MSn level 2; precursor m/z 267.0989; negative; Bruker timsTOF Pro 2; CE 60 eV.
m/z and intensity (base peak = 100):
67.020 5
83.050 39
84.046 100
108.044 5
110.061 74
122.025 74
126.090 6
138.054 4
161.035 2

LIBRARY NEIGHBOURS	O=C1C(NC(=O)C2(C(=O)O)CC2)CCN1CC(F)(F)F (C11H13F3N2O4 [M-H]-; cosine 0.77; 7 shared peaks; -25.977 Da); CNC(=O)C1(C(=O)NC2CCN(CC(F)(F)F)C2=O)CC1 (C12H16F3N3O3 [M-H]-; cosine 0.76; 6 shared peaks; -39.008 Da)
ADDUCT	[M-H]-
FORMULA	C12H16N2O5
FRAGMENTS	122.025 C6H4NO2-; 110.061 C6H8NO-; 84.046 C4H6NO-; 83.050 C5H7O-; 67.020 C4H3O-
RDBE	6
GROUPS	carboxylic acid; amide; imide
SMILES	C(C)(C)N1C(=O)CC(NC(=O)C2(C(=O)O)CC2)C1=O
